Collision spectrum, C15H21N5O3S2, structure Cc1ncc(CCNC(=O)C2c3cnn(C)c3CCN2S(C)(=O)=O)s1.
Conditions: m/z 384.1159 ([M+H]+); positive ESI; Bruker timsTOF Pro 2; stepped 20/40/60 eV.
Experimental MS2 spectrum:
Tall (over 30%) | 384.1167 [C15H22N5O3S2+]	214.0657 [C8H12N3O2S+]	136.0877 [C7H10N3+]
Medium (5 to 30%) | 135.0795	134.0720 [C7H8N3+]	126.0377 [C6H8NS+]	109.0766 [C6H9N2+]
Short (up to 5%) | 216.0792 [C8H14N3O2S+]	141.0491 [C6H9N2S+]	137.0866	113.0301 [C5H7NS+]
Collision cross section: 179.1
